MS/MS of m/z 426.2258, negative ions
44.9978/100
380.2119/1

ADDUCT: [M+HCOO]-
FORMULA: C20H27N7O
PRECURSOR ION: C21H28N7O3-
SMILES: Cc1nc2c(c(C)nn2C)c(C)c1CC(=O)N1CCCC(Cn2ccnn2)C1
INSTRUMENT: Orbitrap ID-X
COLLISION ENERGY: NCE 15%
